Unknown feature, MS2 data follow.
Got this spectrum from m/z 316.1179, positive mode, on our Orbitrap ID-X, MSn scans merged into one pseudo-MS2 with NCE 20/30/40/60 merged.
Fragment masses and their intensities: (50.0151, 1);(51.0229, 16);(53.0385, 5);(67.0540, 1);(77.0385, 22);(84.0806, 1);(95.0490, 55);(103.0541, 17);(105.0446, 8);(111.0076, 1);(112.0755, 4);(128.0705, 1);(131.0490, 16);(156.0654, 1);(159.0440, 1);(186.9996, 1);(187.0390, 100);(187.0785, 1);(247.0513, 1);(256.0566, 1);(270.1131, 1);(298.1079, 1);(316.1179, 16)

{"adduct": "[M+H]+", "neutral_mass": "315.1107", "precursor_ion": "C17H18NO5+", "fragments": "187.0390 C11H7O3+; 95.0490 C6H7O+; 77.0385 C6H5+", "diagnostic_ions": "77.0385 = phenyl", "formula": "C17H17NO5", "rdbe": "10", "groups": "carboxylic acid, amide, benzene ring, piperidine, furan", "smiles": "O=C(O)C1CCN(C(=O)c2ccc(Oc3ccccc3)o2)CC1"}
